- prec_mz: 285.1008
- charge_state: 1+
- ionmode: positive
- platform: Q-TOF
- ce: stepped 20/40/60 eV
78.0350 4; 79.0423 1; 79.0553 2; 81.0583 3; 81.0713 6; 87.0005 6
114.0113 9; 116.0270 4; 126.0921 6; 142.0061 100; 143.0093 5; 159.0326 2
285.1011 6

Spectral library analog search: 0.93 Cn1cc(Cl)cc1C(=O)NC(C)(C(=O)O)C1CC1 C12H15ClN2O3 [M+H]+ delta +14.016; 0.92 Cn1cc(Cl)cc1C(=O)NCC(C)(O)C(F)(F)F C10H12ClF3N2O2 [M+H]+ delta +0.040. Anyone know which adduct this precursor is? [M+H]+. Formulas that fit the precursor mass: C14H12F4N2 (-0.5 ppm), C13H17ClN2O3 (+2.7 ppm), C10H21ClN2O3S (-9.2 ppm); 32 CHNOPSFCl formulas within 10 ppm. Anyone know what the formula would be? C13H17ClN2O3. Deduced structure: Cn1cc(Cl)cc1C(=O)NC1CCC(C(=O)O)CC1.
